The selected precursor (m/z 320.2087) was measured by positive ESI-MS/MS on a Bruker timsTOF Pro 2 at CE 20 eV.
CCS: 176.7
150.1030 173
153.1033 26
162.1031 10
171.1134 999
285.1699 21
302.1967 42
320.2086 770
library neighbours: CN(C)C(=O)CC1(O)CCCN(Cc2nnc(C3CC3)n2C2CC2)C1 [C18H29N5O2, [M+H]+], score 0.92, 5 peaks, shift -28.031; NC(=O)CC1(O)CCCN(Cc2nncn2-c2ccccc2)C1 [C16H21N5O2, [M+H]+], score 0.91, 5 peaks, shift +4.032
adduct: [M+H]+
candidate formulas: C16H25N5O2 (+1.9 ppm), C16H33NOS2 (+3.3 ppm), C11H23F2N9 (-9.5 ppm), C14H24F3N5 (+9.5 ppm); 11 CHNOPSFCl formulas within 10 ppm
formula: C16H25N5O2
neutral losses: H2O (water) to 302.1967
smiles: NC(=O)CC1(O)CCCN(Cc2nnc(C3CC3)n2C2CC2)C1
name: 2-{1-[(4,5-dicyclopropyl-4H-1,2,4-triazol-3-yl)methyl]-3-hydroxypiperidin-3-yl}acetamide
